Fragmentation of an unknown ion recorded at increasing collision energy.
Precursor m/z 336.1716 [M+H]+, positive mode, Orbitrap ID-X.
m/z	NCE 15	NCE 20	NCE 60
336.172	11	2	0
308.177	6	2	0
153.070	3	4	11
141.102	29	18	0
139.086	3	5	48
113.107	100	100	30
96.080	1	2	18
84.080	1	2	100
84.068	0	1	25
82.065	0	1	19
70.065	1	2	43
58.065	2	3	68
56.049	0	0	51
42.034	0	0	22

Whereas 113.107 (C6H13N2+) is the most intense fragment under gentle conditions, 84.080 (C5H10N+) prevails under harsh ones.
Q: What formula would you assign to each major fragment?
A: 153.070 C9H10FO+; 141.102 C7H13N2O+; 139.086 C7H11N2O+; 113.107 C6H13N2+; 96.080 C6H10N+; 84.080 C5H10N+; 84.068 C4H8N2+; 82.065 C5H8N+
Q: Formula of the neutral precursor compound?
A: C17H22FN3O3
Q: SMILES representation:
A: C1(=O)CN(C(=O)NCCc2ccc(OC)c(F)c2)CCN1C1CC1
